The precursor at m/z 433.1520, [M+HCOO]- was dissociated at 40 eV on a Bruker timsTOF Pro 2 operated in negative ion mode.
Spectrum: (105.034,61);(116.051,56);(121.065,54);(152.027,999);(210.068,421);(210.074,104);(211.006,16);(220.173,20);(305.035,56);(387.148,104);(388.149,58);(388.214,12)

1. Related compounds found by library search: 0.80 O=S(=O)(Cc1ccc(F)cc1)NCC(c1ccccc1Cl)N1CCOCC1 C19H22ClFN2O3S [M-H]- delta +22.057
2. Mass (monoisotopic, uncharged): 388.1554
3. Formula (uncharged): C21H25ClN2O3
4. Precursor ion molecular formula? C22H26ClN2O5-
5. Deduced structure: C(OC)(C(=O)NCC(c1ccc(Cl)cc1)N1CCOCC1)c1ccccc1
6. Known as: N-[2-(4-chlorophenyl)-2-(morpholin-4-yl)ethyl]-2-methoxy-2-phenylacetamide
